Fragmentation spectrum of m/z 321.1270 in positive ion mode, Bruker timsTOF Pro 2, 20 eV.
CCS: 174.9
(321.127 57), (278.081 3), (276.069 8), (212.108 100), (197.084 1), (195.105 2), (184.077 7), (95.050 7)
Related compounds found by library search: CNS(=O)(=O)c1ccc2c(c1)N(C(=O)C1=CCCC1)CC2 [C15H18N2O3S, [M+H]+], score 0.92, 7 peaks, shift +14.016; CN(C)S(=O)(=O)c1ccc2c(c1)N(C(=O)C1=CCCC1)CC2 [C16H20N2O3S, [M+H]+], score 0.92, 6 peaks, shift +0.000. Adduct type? [M+H]+. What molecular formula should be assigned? C16H20N2O3S. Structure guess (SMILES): CCNS(=O)(=O)c1ccc2c(c1)N(C(=O)C1=CCCC1)CC2.
